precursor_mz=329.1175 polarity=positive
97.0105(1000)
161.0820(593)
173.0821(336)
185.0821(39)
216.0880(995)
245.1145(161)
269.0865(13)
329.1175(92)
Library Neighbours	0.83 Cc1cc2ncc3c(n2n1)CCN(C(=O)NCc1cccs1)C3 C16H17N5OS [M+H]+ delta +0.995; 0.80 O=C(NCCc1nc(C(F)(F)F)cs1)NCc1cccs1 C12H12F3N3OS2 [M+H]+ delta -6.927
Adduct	[M+H]+
Candidate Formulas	C15H16N6OS (-1.2 ppm), C9H15F3N6O4 (-1.4 ppm), C17H17ClN4O (+3.5 ppm), C10H20N2O10 (-4.8 ppm); 35 CHNOPSFCl formulas within 5 ppm
Formula	C15H16N6OS
Fragments	216.0880 C10H10N5O+; 161.0820 C8H9N4+; 97.0105 C5H5S+
Groups	urea, thiophene, pyrazole
Smiles	Cn1nc(-c2cnccn2)cc1CNC(=O)NCc1cccs1
Instrument	Orbitrap ID-X
Collision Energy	NCE 30
